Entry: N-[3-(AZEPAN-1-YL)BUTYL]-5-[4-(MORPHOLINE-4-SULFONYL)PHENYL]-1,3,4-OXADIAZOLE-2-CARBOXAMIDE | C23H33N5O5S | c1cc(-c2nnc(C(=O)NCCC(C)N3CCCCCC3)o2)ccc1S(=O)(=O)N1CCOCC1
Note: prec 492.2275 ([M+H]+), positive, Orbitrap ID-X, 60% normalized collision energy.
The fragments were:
351.0753; 0.07 <C14H15N4O5S+> | 296.0699; 0.34 <C12H14N3O4S+> | 294.0543; 0.35 <C12H12N3O4S+> | 197.1648; 1.00 <C11H21N2O+> | 124.0216; 0.08 <C6H6NS+> | 100.1120; 0.53 <C6H14N+>
86.0599; 0.11 <C4H8NO+> | 55.0542; 0.12 <C4H7+>
